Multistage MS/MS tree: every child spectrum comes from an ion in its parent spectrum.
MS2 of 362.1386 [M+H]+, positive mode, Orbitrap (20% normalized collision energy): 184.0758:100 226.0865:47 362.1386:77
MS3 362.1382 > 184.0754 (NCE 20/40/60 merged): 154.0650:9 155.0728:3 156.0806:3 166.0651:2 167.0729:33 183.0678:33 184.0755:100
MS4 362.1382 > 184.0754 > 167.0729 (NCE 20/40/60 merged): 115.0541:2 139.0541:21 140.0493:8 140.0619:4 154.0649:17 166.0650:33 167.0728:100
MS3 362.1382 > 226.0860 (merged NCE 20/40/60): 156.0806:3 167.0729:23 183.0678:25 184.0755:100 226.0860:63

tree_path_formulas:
C22H20NO4+ -(C10H10O3)-> C12H10NO+ -(HO)-> C12H9N+
C22H20NO4+ -(C8H8O2)-> C14H12NO2+
1. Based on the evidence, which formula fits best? C22H19NO4
2. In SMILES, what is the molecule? CC(=O)Oc1ccc(C(c2ccc(OC(C)=O)cc2)c2ccccn2)cc1
3. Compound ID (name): bisacodyl
